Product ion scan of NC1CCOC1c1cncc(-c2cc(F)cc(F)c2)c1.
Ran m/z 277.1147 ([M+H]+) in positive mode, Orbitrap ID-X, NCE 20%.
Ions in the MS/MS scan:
204.0616[2.3%](C12H8F2N+)  232.0931[5.1%](C14H12F2N+)  242.0774[3.2%](C15H10F2N+)  247.1039[18.7%](C14H13F2N2+)  259.1037[12.0%](C15H13F2N2+)  260.0877[12.9%](C15H12F2NO+)  277.1145[100.0%](C15H15F2N2O+)
